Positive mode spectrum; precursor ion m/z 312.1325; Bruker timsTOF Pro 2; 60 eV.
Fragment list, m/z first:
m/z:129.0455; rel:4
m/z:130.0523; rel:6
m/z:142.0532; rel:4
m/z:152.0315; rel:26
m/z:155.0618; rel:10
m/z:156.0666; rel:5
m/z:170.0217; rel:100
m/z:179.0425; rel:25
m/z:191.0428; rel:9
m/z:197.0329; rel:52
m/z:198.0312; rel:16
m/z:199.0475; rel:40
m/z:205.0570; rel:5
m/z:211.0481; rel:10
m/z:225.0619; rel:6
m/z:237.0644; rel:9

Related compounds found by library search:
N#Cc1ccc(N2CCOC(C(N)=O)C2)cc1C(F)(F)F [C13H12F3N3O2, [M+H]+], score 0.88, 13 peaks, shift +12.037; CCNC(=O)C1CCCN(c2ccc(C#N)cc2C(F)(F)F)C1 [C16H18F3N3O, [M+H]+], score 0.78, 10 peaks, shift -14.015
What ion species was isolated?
[M+H]+
Formula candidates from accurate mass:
C7H18ClF4N7 (+1.3 ppm), C15H16F3N3O (+2.2 ppm), C8H13F4N9 (+7.1 ppm), C14H18FN3O4 (-9.4 ppm); 36 CHNOPSFCl formulas within 10 ppm
What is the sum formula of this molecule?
C15H16F3N3O
Label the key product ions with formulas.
237.0644 C12H8F3N2+; 211.0481 C10H6F3N2+; 205.0570 C11H7F2N2+; 199.0475 C9H6F3N2+; 197.0329 C9H4F3N2+; 170.0217 C8H3F3N+; 130.0523 C8H6N2+
For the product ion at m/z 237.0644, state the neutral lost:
C3H9NO
How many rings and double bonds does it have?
8
Propose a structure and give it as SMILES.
CC(=O)NC1CCN(c2ccc(C#N)c(C(F)(F)F)c2)CC1
